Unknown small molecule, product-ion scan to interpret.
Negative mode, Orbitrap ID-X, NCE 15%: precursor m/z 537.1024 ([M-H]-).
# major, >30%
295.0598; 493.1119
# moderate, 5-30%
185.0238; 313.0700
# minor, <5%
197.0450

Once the [M-H]- adduct is accounted for, M = 537.1024 + 1.0073 = 538.1097 Da.
358 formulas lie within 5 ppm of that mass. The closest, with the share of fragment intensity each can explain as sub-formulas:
C16H15F5N10O6 +0.1 ppm, 100%
C28H23FO8S -0.2 ppm, 100%
C24H14N10O6 -0.2 ppm, 100%
C27H22O12 -2.7 ppm, 100%
Parsimony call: C27H22O12 (-2.7 ppm, RDBE 17) beats C24H14N10O6, which covers the fragments equally but needs more heteroatom kinds.
Going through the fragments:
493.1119 C26H21O10-, loss of carbon dioxide (CO2)
313.0700 C17H13O6-, loss of C10H8O6
295.0598 C17H11O5-, loss of C10H10O7
185.0238 C11H5O3-, loss of C16H16O9
What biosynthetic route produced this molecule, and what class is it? Shikimates and Phenylpropanoids > Lignans
Organisms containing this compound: Salvia miltiorrhiza, Lithospermum erythrorhizon, Salvia chinensis, Salvia cavaleriei, among others
Record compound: Lithospermic acid [C27H22O12] O=C(C=Cc1ccc(O)c2c1C(C(=O)O)C(c1ccc(O)c(O)c1)O2)OC(Cc1ccc(O)c(O)c1)C(=O)O
